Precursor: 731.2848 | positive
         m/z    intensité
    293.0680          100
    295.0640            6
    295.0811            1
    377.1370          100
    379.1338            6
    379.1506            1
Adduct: [2M+Na]+
Neutral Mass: 354.1474
Formula: C14H22N6O3S
Fragments: 293.0680 C10H14N4NaO3S+
Smiles: Cc1cc(N2CCCC(NS(=O)(=O)N(C)CCC#N)C2=O)n(C)n1
Instrument: Bruker timsTOF Pro 2
Collision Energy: 40 eV
Ccs: 251.0
